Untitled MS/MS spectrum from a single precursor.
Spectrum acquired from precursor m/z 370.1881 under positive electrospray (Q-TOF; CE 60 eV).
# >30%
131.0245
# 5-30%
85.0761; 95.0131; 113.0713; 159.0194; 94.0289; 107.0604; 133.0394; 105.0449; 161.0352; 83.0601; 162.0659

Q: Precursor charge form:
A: [M+H]+
Q: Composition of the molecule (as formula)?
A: C19H23N5O3
Q: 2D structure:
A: CC1CCCC1NC(=O)N1CCN(c2oc(-c3ccco3)nc2C#N)CC1
Q: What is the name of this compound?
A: 4-[4-cyano-2-(furan-2-yl)-1,3-oxazol-5-yl]-N-(2-methylcyclopentyl)piperazine-1-carboxamide
